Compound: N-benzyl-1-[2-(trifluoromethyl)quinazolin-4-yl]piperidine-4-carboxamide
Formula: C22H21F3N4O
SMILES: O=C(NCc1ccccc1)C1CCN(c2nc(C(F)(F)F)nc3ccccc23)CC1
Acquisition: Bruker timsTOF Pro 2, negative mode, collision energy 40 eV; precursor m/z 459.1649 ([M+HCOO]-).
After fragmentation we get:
212.044 (1.00) (C9H5F3N3-),
225.051 (0.12),
280.107 (0.07) (C14H13F3N3-),
306.087 (0.06),
413.160 (0.31) (C22H20F3N4O-)
CCS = 211.5
